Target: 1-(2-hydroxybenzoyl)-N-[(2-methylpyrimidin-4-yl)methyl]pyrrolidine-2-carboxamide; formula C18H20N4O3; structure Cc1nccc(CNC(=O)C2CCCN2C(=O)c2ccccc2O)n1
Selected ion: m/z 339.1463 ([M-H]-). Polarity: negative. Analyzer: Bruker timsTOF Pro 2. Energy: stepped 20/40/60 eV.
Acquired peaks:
93.0414 : 65;
114.0567 : 57;
122.0725 : 57 (C6H8N3-);
190.0876 : 86 (C11H12NO2-);
219.1256 : 310 (C11H15N4O-);
224.0836 : 371;
242.0943 : 121;
339.1464 : 999 (C18H19N4O3-)
